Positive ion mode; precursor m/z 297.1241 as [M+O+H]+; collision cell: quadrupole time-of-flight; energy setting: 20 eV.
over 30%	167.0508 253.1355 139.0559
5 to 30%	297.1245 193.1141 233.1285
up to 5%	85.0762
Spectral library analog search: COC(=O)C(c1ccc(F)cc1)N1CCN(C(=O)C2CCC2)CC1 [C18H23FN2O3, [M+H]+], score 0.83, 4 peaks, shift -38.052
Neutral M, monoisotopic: 280.1212
Empirical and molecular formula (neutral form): C17H16N2O2
Which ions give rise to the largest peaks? 253.1355 C16H17N2O+; 167.0508 C12H7O+; 139.0559 C11H7+
Top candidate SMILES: c1cccc2cc(C(C)NC(=O)c3ocnc3C)ccc12
